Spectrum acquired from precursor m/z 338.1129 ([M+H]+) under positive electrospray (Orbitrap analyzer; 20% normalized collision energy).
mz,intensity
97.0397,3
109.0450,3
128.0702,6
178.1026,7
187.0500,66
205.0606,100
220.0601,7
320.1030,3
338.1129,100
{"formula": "C18H15N3O4", "smiles": "Cc1ccc2ncc(C(=O)Nc3ccc4c(c3)OCCO4)c(=O)n2c1"}
